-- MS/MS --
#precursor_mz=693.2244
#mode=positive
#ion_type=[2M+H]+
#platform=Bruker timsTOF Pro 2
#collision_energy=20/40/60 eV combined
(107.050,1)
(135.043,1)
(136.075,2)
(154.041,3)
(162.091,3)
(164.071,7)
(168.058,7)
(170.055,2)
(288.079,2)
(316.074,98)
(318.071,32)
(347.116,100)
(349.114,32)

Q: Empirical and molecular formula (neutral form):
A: C18H19ClN2O3
Q: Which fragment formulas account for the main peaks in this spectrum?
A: 347.116 C18H20ClN2O3+; 316.074 C17H15ClNO3+; 168.058 C9H11ClN+; 164.071 C9H10NO2+
Q: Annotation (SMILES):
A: CCN(C(=O)COc1cccc(C(=O)NC)c1)c1ccccc1Cl
